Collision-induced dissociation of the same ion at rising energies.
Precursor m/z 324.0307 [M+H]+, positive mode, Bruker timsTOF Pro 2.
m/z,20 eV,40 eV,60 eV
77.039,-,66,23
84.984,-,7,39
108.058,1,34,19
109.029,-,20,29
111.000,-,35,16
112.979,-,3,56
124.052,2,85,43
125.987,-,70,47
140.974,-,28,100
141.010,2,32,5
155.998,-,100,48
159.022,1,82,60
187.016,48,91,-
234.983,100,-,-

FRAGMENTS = 234.983 C8H8ClO4S+, 159.022 C7H8ClO2+, 141.010 C7H6ClO+, 111.000 C6H4Cl+, 77.039 C6H5+
FORMULA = C11H14ClNO6S
SMILES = O(C)c1cc(OC)c(S(=O)(=O)N(C)CC(=O)O)cc1Cl
NAME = 2-(N-methyl-5-chloro-2,4-dimethoxybenzenesulfonamido)acetic acid
